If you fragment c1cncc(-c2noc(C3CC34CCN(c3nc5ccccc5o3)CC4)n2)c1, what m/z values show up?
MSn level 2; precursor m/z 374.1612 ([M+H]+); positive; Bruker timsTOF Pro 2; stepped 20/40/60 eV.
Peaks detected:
77.040 3 C6H5+
93.071 3 C7H9+
120.057 23 C6H6N3+
135.056 5 C7H7N2O+
147.056 38 C8H7N2O+
228.114 3 C13H14N3O+
255.114 4
374.163 100 C21H20N5O2+
CCS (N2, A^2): 187.9
